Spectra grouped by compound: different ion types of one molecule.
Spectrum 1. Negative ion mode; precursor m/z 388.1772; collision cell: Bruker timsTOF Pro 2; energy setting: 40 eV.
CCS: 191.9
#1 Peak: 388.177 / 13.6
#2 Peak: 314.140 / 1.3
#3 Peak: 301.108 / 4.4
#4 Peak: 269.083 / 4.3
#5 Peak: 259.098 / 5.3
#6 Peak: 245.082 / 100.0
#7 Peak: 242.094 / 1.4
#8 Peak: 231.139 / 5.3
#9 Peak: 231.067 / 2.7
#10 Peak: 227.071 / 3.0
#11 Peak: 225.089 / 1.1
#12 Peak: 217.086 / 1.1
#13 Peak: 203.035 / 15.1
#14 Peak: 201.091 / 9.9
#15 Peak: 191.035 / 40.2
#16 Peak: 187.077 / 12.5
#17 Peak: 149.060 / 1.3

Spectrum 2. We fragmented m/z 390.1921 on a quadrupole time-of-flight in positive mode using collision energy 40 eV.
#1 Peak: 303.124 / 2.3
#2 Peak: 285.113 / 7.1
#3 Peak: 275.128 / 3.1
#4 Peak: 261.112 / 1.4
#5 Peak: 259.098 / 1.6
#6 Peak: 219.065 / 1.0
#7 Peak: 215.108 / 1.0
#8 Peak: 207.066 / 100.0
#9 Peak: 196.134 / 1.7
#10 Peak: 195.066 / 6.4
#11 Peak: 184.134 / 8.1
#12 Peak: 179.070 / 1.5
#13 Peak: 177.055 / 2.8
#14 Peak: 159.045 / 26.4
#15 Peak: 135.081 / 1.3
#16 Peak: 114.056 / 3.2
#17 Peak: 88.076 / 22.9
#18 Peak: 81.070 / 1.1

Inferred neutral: 389.1845 from 388.1772 as [M-H]-, 389.1848 from 390.1921 as [M+H]+
Q: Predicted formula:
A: C21H27NO6
Q: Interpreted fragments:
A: from the [M+H]+ precursor, 285.113 C17H17O4+; 207.066 C11H11O4+; 184.134 C10H18NO2+; 159.045 C10H7O2+; 88.076 C4H10NO+
Q: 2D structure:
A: COc1c(C)c2c(c(O)c1CC=C(C)CCC(=O)N1CCOCC1)C(=O)OC2
Q: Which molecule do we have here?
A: 7-hydroxy-5-methoxy-4-methyl-6-[3-methyl-6-(morpholin-4-yl)-6-oxohex-2-en-1-yl]-1,3-dihydro-2-benzofuran-1-one
